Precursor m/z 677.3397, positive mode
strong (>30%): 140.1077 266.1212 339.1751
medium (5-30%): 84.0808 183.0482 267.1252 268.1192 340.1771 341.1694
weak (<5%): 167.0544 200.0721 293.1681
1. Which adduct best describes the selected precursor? [2M+H]+
2. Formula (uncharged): C17H26N2O3S
3. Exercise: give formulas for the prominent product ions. 266.1212 C14H20NO2S+; 140.1077 C8H14NO+; 84.0808 C5H10N+
4. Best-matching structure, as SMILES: CCNC(=O)C1(NS(=O)(=O)c2ccc(C(C)C)cc2)CCCC1
5. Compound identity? N-ethyl-1-[4-(propan-2-yl)benzenesulfonamido]cyclopentane-1-carboxamide
6. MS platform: Bruker timsTOF Pro 2
7. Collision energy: 20/40/60 eV combined
8. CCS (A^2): 265.3
